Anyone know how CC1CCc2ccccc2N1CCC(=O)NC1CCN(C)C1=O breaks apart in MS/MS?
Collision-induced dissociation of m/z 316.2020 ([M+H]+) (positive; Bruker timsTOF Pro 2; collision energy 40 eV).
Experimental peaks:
+++ (> 30 %)	160.113 [C11H14N+]
++ (5–30 %)	118.065 [C8H8N+] 132.081 [C9H10N+]
+ (≤ 5 %)	91.054 [C7H7+] 130.065 [C9H8N+] 131.073 [C9H9N+] 145.089 [C10H11N+]
